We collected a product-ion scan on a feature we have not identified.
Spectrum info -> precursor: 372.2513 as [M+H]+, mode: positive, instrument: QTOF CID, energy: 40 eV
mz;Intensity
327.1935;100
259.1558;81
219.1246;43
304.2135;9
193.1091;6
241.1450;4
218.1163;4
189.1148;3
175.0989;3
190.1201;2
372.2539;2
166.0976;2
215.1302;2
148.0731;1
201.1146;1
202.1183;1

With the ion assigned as [M+H]+, the free molecule has mass 372.2513 - 1.0073 = 371.2440.
26 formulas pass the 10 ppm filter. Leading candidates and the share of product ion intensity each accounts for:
C19H29N7O +1.8 ppm, 100%
C18H33N3O5 +5.4 ppm, 95%
C23H33NO3 -5.4 ppm, 95%
Final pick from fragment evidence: C19H29N7O, at +1.8 ppm, RDBE 9.
Major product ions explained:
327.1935 C17H23N6O+, loss of dimethylamine or ethylamine (C2H7N)
304.2135 C16H26N5O+, loss of C3H4N2
259.1558 C14H19N4O+, loss of C5H11N3
241.1450 C14H17N4+, loss of C5H13N3O
219.1246 C11H15N4O+, loss of C8H15N3
193.1091 C9H13N4O+, loss of C10H17N3
Hence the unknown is CN(C)CC1CC(O)CN1c1cc(NC2CC(Cn3ccnc3)C2)ncn1, corresponding to C19H29N7O.
